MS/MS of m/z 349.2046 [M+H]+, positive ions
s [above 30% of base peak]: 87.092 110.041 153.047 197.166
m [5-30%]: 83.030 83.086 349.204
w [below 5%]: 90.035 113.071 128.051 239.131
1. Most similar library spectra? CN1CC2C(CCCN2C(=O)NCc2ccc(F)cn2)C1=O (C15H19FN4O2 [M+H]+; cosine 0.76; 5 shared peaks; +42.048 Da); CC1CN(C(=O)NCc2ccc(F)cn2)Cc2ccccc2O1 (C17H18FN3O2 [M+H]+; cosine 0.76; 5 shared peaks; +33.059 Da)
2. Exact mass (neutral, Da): 348.1962
3. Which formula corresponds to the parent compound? C18H25FN4O2
4. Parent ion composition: C18H26FN4O2+
5. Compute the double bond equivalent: 8
6. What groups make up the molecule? amide; urea; pyridine; piperazine; aryl fluoride
7. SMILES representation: O=C(NCc1ccc(F)cn1)N1CCN(C(=O)C2CCCCC2)CC1
8. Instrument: Bruker timsTOF Pro 2
9. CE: 20/40/60 eV combined
10. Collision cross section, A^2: 178.2
